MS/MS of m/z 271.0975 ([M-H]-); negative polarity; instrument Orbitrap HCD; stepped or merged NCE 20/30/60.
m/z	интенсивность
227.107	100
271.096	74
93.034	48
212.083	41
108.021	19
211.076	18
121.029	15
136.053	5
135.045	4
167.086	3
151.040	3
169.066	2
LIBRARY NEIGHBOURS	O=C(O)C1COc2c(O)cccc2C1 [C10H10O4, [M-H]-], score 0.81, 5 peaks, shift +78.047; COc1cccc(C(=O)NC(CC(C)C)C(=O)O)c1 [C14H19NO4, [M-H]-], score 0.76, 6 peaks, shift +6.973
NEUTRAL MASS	272.1049
FORMULA	C16H16O4
NEUTRAL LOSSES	CO2 (carbon dioxide) to 227.107
SMILES	COc1cc(O)c(C(=O)O)c(CCc2ccccc2)c1
